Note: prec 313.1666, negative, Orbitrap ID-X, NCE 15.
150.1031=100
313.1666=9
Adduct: [M-H]-
Neutral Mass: 314.1743
Formula: C17H22N4O2
Precursor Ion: C17H21N4O2-
Fragments: 150.1031 C8H12N3-
Rdbe: 9
Smiles: COCc1cccc(NC(=O)N2CCCCC2c2ccn[nH]2)c1
